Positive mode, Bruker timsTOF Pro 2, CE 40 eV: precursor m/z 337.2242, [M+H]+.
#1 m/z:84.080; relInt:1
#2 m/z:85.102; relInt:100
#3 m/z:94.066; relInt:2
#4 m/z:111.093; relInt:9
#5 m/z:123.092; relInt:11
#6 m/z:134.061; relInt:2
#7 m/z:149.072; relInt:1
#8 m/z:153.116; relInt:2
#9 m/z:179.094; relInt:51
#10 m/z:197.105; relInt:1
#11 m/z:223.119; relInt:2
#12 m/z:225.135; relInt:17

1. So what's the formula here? C17H28N4O3
2. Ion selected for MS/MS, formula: C17H29N4O3+
3. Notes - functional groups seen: ester; amide; piperidine
4. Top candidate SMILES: CCOC(=O)c1nc(C2CCN(C(=O)C(C)(C)C(C)C)CC2)n[nH]1
